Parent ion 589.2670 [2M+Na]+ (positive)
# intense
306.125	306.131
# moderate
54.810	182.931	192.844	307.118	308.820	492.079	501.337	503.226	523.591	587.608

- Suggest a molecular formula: C15H19F2NO2
- Which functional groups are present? amide; methoxy; benzene ring; aryl fluoride
- Output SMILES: COC1C(C)C(NC(=O)c2cc(F)cc(F)c2)C1(C)C
- Instrument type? Bruker timsTOF Pro 2
- Which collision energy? 20/40/60 eV combined
- Collision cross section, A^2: 292.0
